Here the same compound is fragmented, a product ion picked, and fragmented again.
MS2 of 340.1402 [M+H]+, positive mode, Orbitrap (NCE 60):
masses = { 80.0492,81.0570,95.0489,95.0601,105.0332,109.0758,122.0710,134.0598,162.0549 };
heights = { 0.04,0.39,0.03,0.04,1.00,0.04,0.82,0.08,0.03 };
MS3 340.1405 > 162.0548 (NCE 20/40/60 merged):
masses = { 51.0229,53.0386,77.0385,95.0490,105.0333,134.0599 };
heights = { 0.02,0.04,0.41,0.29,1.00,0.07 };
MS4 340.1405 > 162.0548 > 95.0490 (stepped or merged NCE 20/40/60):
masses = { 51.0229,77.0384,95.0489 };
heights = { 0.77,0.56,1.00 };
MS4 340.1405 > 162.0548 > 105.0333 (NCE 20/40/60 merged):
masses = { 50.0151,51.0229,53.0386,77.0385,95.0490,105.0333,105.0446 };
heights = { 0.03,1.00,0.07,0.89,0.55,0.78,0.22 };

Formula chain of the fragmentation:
C17H18N5O3+ -(C8H10N4O)-> C9H8NO2+ -(C2H3NO)-> C7H5O+
Question: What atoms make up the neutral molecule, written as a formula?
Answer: C17H17N5O3
Question: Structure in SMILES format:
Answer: Cn1cccc1-c1noc(CNC(=O)CNC(=O)c2ccccc2)n1
